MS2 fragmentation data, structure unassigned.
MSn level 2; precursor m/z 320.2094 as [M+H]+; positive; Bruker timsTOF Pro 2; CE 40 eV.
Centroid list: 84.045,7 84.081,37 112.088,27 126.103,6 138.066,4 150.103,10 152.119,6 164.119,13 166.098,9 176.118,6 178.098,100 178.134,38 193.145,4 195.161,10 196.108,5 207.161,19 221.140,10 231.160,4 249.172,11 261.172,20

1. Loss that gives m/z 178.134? C6H10N2O2
2. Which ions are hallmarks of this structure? 84.081 = tetrahydropyridinium (piperidine type)
3. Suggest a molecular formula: C16H25N5O2
4. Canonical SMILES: CC(=O)N1CC(C(=O)N2CCCCC2c2n[nH]c(C(C)C)n2)C1
